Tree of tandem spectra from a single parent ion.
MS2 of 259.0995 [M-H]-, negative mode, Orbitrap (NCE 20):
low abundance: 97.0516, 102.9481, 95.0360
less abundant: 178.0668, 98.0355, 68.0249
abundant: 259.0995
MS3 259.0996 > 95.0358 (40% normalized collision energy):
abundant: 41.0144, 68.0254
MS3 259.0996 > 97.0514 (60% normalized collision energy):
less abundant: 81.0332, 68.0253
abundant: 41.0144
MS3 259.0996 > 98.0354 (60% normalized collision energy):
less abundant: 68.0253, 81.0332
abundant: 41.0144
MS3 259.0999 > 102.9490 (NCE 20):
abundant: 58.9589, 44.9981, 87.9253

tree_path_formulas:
C13H12FN4O- -(C10H9FO)-> C3H3N4-
C13H12FN4O- -(C10H7FO)-> C3H5N4-
Question: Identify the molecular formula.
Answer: C13H13FN4O
Question: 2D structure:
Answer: O=C(NCc1ncn[nH]1)C1CC1c1ccc(F)cc1
